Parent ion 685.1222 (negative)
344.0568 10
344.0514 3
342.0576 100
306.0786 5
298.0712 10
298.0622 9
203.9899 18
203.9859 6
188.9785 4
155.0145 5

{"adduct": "[2M-H]-", "formula": "C15H18ClNO4S", "smiles": "Cc1cccc(Cl)c1S(=O)(=O)N1CCC2(CC1)CC2C(=O)O", "instrument": "Bruker timsTOF Pro 2", "collision_energy": "60 eV", "ccs": "230.0"}
